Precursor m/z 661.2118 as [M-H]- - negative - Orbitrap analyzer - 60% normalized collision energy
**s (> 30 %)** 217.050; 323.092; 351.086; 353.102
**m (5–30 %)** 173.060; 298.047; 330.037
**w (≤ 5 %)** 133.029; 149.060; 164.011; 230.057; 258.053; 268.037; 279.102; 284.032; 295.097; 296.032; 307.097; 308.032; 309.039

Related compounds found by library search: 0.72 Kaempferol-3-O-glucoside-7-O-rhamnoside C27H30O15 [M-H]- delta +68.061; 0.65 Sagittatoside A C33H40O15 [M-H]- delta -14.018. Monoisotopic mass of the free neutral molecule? 662.2211. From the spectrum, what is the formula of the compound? C32H38O15. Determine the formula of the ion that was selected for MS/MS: C32H37O15-. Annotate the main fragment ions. 353.102 C20H17O6-, 351.086 C20H15O6-, 323.092 C19H15O5-. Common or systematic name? Epimedoside A. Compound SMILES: CC(C)=CCc1c(OC2OC(CO)C(O)C(O)C2O)cc(O)c2c(=O)c(OC3OC(C)C(O)C(O)C3O)c(-c3ccc(O)cc3)oc12. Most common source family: Berberidaceae.
